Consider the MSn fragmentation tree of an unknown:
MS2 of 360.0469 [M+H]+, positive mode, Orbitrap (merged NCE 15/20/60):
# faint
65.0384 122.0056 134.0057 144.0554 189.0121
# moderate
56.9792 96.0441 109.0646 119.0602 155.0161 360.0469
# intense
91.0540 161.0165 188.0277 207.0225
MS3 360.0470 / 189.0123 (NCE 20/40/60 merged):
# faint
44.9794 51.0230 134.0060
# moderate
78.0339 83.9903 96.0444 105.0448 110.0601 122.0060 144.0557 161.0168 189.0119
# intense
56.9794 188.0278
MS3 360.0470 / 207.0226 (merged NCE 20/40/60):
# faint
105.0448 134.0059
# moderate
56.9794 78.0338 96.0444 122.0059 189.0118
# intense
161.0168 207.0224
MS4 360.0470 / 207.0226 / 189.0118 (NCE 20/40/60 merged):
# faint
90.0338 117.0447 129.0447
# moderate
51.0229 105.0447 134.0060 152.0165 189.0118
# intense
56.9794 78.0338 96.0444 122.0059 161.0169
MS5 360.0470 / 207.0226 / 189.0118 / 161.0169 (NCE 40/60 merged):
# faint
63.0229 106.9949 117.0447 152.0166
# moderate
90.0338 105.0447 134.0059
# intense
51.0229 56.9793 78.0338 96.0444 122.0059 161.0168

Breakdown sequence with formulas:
C16H14N3O3S2+, minus C7H9NO2S gives C9H5N2OS+
Empirical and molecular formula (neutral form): C16H13N3O3S2
Connectivity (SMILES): O=S(=O)(NC(=O)c1csc(-c2ccccn2)n1)c1ccc(C)cc1
